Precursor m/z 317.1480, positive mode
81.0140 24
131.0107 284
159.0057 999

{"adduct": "[M+H]+", "neutral_mass": "316.1399", "formula": "C15H19F3N2O2", "precursor_ion": "C15H20F3N2O2+", "fragments": "159.0057 C7H2F3O+, 131.0107 C6H2F3+", "groups": "amide; alcohol; tertiary amine; benzene ring; piperidine; aryl fluoride", "name": "3,4,5-trifluoro-N-[3-(4-hydroxypiperidin-1-yl)propyl]benzamide", "smiles": "C1CN(CCCNC(=O)c2cc(F)c(F)c(F)c2)CCC1O", "instrument": "Bruker timsTOF Pro 2", "collision_energy": "60 eV"}
